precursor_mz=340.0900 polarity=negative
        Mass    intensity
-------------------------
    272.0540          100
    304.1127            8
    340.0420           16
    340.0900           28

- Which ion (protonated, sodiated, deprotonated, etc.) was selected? [M+Cl]-
- Candidate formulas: C11H22ClF2NO4 (+0.2 ppm), C15H19N3O2S (+2.6 ppm), C12H17F6NO (-2.7 ppm), C12H23ClF3NS (+4.6 ppm), C9H21F2N3O4S (-4.9 ppm); 21 CHNOPSFCl formulas within 5 ppm
- What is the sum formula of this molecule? C15H19N3O2S
- Fragment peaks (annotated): 304.1127 C15H18N3O2S-
- Contained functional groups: amide; alcohol; thioether; benzene ring; imidazole
- Propose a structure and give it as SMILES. CNC(=O)Cn1c(CO)cnc1SCc1ccccc1C
- Instrument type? Orbitrap ID-X
- Energy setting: NCE 15%
